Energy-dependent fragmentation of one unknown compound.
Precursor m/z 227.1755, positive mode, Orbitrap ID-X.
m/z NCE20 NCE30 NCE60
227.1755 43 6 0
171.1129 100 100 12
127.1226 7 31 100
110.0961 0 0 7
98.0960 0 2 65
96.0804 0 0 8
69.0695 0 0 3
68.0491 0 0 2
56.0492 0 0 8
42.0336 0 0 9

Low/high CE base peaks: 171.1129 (C8H15N2O2+) / 127.1226 (C7H15N2+).
How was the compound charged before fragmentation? [M+H]+
Top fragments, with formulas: 171.1129 C8H15N2O2+; 127.1226 C7H15N2+; 98.0960 C6H12N+
Neutral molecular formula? C12H22N2O2
Structural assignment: CC(C)(C)OC(=O)N1CC2(CCNCC2)C1
